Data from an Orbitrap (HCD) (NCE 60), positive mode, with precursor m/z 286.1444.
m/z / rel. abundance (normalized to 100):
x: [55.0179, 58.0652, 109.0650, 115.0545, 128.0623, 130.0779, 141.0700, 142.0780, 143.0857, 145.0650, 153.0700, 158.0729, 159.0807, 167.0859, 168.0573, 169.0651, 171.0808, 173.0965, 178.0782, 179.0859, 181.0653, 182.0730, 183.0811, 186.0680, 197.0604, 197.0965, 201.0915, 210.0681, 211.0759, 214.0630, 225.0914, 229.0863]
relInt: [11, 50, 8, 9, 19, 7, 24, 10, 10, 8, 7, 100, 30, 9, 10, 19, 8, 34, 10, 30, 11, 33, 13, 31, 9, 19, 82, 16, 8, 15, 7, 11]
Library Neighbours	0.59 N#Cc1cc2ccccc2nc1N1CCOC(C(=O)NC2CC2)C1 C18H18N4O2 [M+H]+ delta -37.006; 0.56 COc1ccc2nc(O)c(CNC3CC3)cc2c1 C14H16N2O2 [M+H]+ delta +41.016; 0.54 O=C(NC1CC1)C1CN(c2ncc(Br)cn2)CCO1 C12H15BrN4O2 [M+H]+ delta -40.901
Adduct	[M+H]+
Candidate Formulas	C10H19N7OS (-0.2 ppm), C17H19NO3 (+2.2 ppm), C7H17F2N7O3 (+3.6 ppm); 12 CHNOPSFCl formulas within 5 ppm
Formula	C17H19NO3
Np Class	Alkaloids; Tyrosine alkaloids
Name	Galanthaminone
Smiles	COc1ccc2c3c1OC1CC(=O)C=CC31CCN(C)C2
Reported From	Ungernia victoris, Leucojum aestivum, Galanthus elwesii and 2 more
